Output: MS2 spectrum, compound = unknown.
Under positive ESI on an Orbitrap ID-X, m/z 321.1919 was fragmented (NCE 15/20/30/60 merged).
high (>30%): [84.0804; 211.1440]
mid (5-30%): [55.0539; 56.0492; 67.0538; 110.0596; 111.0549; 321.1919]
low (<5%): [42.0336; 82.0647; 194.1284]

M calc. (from [M+H]+): 321.1919 - 1.0073 = 320.1846 Da
5 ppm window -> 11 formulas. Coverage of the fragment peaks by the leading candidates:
C16H24N4O3 -0.7 ppm, 100%
C11H25ClN8O +2.0 ppm, 99%
C10H25N8O2P +2.5 ppm, 100%
C9H21FN10O2 +4.1 ppm, 100%
Fragment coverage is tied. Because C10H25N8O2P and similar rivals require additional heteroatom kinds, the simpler C16H24N4O3 is chosen (-0.7 ppm; RDBE 7).
Product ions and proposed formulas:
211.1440 C11H19N2O2+, loss of C5H6N2O
111.0549 C5H7N2O+, loss of C11H18N2O2
110.0596 C6H8NO+, loss of C10H17N3O2
84.0804 C5H10N+, loss of C11H15N3O3; tetrahydropyridinium (piperidine type)
67.0538 C5H7+, loss of C11H18N4O3
56.0492 C3H6N+, loss of C13H19N3O3
55.0539 C4H7+, loss of C12H18N4O3
The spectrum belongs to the C16H24N4O3 compound Cc1cnc(OC2CCN(C(=O)NCC3CCCO3)CC2)nc1.
